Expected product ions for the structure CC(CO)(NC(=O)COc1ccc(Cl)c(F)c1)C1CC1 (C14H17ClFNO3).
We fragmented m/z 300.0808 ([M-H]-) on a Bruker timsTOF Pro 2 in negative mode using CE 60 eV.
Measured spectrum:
30-100%: 144.9864 [C6H3ClFO-]. 5-30%: 89.0041 109.0094 [C6H2FO-].
